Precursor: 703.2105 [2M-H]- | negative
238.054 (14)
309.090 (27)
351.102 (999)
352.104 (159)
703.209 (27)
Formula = C16H20N2O5S
Precursor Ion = C32H39N4O10S2-
Smiles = O=S(=O)(NC1CC(C(=O)O)C1)c1ccc2c(c1)CCCN2C(C)=O
Name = (1r,3r)-3-(1-acetyl-1,2,3,4-tetrahydroquinoline-6-sulfonamido)cyclobutane-1-carboxylic acid
Instrument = Bruker timsTOF Pro 2
Collision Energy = 20 eV
Ccs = 266.1
